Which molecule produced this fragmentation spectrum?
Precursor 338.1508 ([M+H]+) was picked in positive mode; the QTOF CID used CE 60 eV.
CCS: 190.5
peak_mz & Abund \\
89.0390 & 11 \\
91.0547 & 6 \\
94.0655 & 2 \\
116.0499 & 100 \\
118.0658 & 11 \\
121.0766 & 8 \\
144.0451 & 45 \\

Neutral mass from [M+H]+: 338.1508 - 1.0073 = 337.1435 Da.
Q: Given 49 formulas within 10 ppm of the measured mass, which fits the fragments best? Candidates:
C12H19N9OS +0.6 ppm, 100%
C16H20FN3O4 -0.8 ppm, 100%
C19H19N3O3 +2.6 ppm, 100%
C14H20ClN7O +5.2 ppm, 100%
Fragment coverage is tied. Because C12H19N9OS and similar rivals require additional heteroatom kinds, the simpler C19H19N3O3 is chosen (+2.6 ppm; RDBE 12).
Explaining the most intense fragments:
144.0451 C9H6NO+, loss of C10H14N2O2
121.0766 C7H9N2+, loss of C12H11NO3
118.0658 C8H8N+, loss of C11H12N2O3
116.0499 C8H6N+, loss of C11H14N2O3
91.0547 C7H7+, loss of C12H13N3O3
89.0390 C7H5+, loss of C12H15N3O3
Structure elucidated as CN(C(=O)OCC)c1ccc(NC(=O)c2ccc3cc[nH]c3c2)cc1; its formula is C19H19N3O3.
